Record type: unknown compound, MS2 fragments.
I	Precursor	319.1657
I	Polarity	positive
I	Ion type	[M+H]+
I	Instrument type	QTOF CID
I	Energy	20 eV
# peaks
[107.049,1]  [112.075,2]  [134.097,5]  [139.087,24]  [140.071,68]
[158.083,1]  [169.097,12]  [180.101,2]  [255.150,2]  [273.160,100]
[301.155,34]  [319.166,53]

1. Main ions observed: 301.155 C17H21N2O3+, 273.160 C16H21N2O2+, 169.097 C8H13N2O2+, 140.071 C7H10NO2+, 139.087 C7H11N2O+, 134.097 C9H12N+
2. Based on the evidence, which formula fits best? C17H22N2O4
3. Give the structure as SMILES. CN1CCC(C(=O)NCC(C)(C(=O)O)c2ccccc2)CC1=O
